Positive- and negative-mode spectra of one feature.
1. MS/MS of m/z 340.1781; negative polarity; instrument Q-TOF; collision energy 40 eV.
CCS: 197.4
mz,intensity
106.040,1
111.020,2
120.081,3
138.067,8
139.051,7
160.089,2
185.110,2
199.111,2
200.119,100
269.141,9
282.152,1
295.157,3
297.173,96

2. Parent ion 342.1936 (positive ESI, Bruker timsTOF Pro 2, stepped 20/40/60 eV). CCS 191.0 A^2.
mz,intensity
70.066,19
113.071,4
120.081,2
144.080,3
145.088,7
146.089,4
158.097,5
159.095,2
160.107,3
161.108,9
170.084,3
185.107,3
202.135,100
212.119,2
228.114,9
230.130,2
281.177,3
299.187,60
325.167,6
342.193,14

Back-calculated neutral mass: 341.1854 from 340.1781 as [M-H]-; 341.1863 from 342.1936 as [M+H]+.
formula: C18H23N5O2
fragments: from the [M+H]+ precursor, 325.167 C18H21N4O2+, 299.187 C17H23N4O+, 228.114 C13H14N3O+, 202.135 C12H16N3+, 70.066 C4H8N+
smiles: Cc1cc(C)cc(-n2nc(NC(=O)C3CCCN3C(N)=O)cc2C)c1
name: (2S)-N2-[1-(3,5-dimethylphenyl)-5-methyl-1H-pyrazol-3-yl]pyrrolidine-1,2-dicarboxamide
